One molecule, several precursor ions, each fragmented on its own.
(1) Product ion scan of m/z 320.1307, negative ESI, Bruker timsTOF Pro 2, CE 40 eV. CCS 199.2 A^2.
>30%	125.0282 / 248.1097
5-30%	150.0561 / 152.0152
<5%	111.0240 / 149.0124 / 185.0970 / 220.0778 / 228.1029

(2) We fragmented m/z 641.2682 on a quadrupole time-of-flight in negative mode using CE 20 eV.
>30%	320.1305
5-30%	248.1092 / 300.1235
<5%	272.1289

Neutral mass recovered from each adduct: 321.1380 from 320.1307 as [M-H]-; 321.1377 from 641.2682 as [2M-H]-.
{"formula": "C17H20FNO4", "fragments": "from the [M-H]- precursor, 248.1097 C14H15FNO2-; 152.0152 C7H3FNO2-; 150.0561 C8H8NO2-; 125.0282 C6H4FNO-", "smiles": "CC(Oc1ccc(NC(=O)CC2=CCCCC2)cc1F)C(=O)O"}
